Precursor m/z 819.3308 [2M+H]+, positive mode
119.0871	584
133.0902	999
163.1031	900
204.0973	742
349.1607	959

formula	C20H22F3N3O3
rdbe	10
smiles	CC1(c2ccccc2)CN(C(=O)NCc2cccnc2OCC(F)(F)F)CCO1
instrument	Bruker timsTOF Pro 2
collision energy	60 eV
ccs	258.1
